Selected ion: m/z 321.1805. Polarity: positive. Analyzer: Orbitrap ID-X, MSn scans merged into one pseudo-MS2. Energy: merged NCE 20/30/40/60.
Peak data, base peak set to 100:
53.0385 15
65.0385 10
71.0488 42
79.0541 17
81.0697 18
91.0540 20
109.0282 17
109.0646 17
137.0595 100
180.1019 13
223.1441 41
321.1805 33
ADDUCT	[M+H]+
FORMULA	C17H24N2O4
SMILES	CC(C)c1ccoc1C(=O)N1CCN(C(=O)C2CCCO2)CC1
